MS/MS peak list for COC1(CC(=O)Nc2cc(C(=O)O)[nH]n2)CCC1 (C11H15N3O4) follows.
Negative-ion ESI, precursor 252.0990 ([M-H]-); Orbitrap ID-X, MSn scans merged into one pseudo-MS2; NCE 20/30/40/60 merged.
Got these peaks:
m/z (Th)  Intensity  Annotation
167.0824  1.000
139.0513  0.331
82.0406  0.329  C3H4N3-
65.0141  0.307  C3HN2-
252.0985  0.180  C11H14N3O4-
41.9983  0.120  CNO-
208.1085  0.114  C10H14N3O2-
41.0143  0.107
68.0016  0.081
176.0826  0.074  C9H10N3O-
40.0066  0.072
142.0869  0.071  C7H12NO2-
124.0279  0.067
123.0201  0.036  C5H3N2O2-
135.0564  0.027
110.0611  0.022  C6H8NO-
97.0295  0.022  C5H5O2-
